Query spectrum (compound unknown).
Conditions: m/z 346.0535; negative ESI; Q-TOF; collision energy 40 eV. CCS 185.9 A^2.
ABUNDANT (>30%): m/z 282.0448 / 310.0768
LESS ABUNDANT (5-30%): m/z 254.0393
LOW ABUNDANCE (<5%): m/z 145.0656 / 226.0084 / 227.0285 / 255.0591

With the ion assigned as [M-H]-, the free molecule has mass 346.0535 + 1.0073 = 347.0608.
Elemental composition C15H14ClN5OS (+0.1 ppm, RDBE 11), picked from 105 formulas within 10 ppm.
Diagnostic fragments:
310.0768 C15H12N5OS-, loss of hydrogen chloride (ClH)
282.0448 C13H8N5OS-, loss of C2H5Cl
Everything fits Cn1ncc(C=C(Cl)c2nc3sc4c(c3c(=O)[nH]2)CCCC4)n1, a C15H14ClN5OS molecule.
